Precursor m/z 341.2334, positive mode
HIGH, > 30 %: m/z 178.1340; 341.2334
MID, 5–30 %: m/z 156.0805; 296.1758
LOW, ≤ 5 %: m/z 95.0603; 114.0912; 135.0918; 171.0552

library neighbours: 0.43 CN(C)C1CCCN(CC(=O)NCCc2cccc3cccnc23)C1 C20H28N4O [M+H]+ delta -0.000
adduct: [M+H]+
neutral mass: 340.2263
candidate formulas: C20H28N4O (-0.6 ppm), C20H36S2 (+0.8 ppm), C12H32N6O3S (+1.4 ppm), C17H29FN4O2 (-3.9 ppm), C17H34F2O2S (+4.0 ppm); 11 CHNOPSFCl formulas within 5 ppm
formula: C20H28N4O
fragments: 296.1758 C18H22N3O+, 178.1340 C10H16N3+, 156.0805 C11H10N+, 114.0912 C6H12NO+
smiles: CC(C)c1ccccc1NC(=O)CN1CCC(Cc2cnn(C)c2)C1
instrument: Orbitrap ID-X
collision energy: NCE 20%
